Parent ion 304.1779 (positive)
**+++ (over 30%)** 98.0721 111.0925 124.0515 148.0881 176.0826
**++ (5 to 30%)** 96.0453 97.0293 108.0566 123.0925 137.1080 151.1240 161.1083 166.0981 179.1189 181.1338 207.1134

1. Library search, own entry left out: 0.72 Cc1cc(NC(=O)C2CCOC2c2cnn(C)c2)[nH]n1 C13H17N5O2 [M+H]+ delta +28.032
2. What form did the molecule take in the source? [M+H]+
3. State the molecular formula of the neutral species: C15H21N5O2
4. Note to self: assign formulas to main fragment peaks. 176.0826 C9H10N3O+, 148.0881 C8H10N3+, 124.0515 C5H6N3O+, 111.0925 C6H11N2+, 98.0721 C4H8N3+
5. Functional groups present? amide, pyrazole
6. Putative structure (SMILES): C1(c2c(C)nn(C)c2C)OCCC1C(=O)Nc1cc(C)n[nH]1
7. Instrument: Bruker timsTOF Pro 2
8. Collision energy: 40 eV
